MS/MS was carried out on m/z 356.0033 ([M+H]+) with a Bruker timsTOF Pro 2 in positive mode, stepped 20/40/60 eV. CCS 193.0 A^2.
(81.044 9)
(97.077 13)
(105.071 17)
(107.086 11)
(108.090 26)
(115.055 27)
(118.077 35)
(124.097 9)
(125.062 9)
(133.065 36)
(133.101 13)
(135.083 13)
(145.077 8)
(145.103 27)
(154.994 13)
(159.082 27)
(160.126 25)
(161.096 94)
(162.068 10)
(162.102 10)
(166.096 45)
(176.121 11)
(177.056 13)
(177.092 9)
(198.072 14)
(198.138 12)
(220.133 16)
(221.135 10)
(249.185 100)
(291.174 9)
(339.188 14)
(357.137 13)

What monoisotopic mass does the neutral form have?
354.9951
Proposed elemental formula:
C11H14ClNO6S2
What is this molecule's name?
3-chloro-5-[(1-methanesulfonylpropan-2-yl)sulfamoyl]benzoic acid
Which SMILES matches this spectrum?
CC(CS(C)(=O)=O)NS(=O)(=O)c1cc(Cl)cc(C(=O)O)c1
